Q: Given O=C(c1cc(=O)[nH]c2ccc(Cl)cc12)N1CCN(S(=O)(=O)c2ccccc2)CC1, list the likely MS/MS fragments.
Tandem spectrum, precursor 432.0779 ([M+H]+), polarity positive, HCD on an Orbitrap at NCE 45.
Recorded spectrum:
**> 30 %** 206.000 [C10H5ClNO2+] / 178.005 [C9H5ClNO+] / 150.010 [C8H5ClN+]
**5–30 %** 95.049 / 196.016 / 85.076 [C4H9N2+] / 83.060 [C4H7N2+] / 84.068 [C4H8N2+]
**≤ 5 %** 105.045 / 141.000 [C6H5O2S+] / 77.038 [C6H5+] / 179.013
